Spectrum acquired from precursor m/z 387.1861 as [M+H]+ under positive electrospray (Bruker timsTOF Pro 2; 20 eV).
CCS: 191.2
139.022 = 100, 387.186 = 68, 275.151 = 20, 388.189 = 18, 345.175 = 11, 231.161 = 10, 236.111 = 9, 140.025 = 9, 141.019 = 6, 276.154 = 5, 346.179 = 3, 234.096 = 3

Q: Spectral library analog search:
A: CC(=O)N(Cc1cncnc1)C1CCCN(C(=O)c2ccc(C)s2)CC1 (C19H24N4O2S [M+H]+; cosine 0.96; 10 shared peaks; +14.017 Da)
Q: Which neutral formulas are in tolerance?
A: C20H26N4O2S (+3.0 ppm), C15H26F4N4OS (+6.4 ppm), C17H32F2O3S2 (+7.1 ppm), C19H31Cl2F3 (+8.6 ppm); 90 CHNOPSFCl formulas within 10 ppm
Q: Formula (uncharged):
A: C20H26N4O2S
Q: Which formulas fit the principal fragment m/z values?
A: 345.175 C18H25N4OS+; 275.151 C14H19N4O2+; 139.022 C7H7OS+
Q: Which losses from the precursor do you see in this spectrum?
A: C2H2O (ketene) to 345.175
Q: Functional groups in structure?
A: amide, thiophene, pyrimidine
Q: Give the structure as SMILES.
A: C1CC(N(Cc2cncnc2)C(C)=O)CCN(C(=O)c2sccc2CC)C1
